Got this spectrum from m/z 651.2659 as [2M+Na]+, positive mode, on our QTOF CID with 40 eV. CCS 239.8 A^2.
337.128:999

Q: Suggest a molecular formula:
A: C16H18N4O3
Q: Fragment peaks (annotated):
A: 337.128 C16H18N4NaO3+
